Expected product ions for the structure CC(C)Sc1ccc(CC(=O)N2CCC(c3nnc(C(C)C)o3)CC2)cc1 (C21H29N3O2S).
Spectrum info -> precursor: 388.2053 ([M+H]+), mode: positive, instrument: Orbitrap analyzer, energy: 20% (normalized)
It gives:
+ (0-5%): [151.0213 [C8H7OS+] / 370.1947 [C21H28N3OS+]]
++ (5-30%): [165.0733 [C10H13S+] / 346.1580 [C18H24N3O2S+]]
+++ (30-100%): [196.1444 [C10H18N3O+] / 388.2051 [C21H30N3O2S+]]
